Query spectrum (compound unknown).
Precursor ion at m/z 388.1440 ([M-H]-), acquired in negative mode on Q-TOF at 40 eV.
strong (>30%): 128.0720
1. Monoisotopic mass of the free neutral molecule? 389.1506
2. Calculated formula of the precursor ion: C20H23ClN3O3-
3. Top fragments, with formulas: 128.0720 C6H10NO2-
4. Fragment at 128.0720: C6H10NO2-
5. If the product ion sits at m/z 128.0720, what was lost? C14H13ClN2O
6. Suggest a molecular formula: C20H24ClN3O3
7. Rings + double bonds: 10
8. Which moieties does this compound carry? carboxylic acid; amide; benzene ring; piperidine; pyrazole; aryl chloride
9. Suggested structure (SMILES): Cc1ccc(-n2nc(C)c(CC(=O)N3CCCCC3C(=O)O)c2C)cc1Cl
